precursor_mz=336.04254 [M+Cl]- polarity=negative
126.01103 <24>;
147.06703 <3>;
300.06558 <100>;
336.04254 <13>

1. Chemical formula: C14H12ClN5O
2. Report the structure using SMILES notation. c1cc(NC(=O)Nc2ccc(Cl)cc2)cc2nnn(C)c12
3. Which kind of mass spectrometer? Orbitrap ID-X
4. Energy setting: NCE 15
